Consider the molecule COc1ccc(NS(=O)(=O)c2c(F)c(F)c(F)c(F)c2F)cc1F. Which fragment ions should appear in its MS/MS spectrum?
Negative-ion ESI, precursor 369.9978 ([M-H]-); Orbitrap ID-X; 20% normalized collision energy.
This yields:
m/z|abundance
166.992|56
291.011|29
354.973|39
369.996|100
